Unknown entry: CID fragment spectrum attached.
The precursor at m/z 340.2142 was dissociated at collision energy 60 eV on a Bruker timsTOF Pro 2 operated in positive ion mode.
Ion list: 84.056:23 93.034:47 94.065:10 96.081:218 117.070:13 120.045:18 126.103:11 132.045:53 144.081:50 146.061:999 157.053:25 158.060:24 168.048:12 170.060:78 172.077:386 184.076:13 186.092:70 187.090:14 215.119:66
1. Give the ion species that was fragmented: [M+H]+
2. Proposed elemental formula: C19H25N5O
3. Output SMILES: o1c(C2CCCN(Cc3nnc(C)n3CCC)C2)nc2ccccc12
